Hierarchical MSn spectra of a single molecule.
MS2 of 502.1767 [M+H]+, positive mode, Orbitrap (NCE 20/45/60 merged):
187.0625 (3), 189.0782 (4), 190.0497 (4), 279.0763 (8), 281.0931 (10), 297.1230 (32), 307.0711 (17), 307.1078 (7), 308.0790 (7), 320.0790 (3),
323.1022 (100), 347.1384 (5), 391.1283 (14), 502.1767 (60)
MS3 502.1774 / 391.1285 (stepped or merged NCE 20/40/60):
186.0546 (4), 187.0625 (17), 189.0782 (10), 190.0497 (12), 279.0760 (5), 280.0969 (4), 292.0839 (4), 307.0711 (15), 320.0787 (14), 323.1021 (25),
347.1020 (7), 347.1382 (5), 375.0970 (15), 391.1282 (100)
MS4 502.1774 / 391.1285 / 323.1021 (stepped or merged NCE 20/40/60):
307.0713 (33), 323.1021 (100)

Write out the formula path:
C28H25FN3O5+, minus C6H6FN gives C22H19N2O5+, minus C4H4O gives C18H15N2O4+
- Elemental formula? C28H24FN3O5
- Structure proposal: COc1cc2nccc(Oc3ccc(NC(=O)C4(C(=O)Nc5ccc(F)cc5)CC4)cc3)c2cc1OC
- Structure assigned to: Cabozantinib
